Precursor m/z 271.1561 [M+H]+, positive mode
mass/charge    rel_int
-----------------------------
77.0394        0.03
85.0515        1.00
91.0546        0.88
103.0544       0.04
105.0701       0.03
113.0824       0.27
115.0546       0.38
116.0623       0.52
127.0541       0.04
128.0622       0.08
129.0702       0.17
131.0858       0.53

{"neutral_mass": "270.1481", "formula": "C15H18N4O", "diagnostic_ions": "91.0546 = benzyl/tropylium; 77.0394 = phenyl", "smiles": "CCn1cnnc1NC(=O)Cc1ccc2c(c1)CCC2", "instrument": "Bruker timsTOF Pro 2", "collision_energy": "60 eV", "ccs": "162.1"}
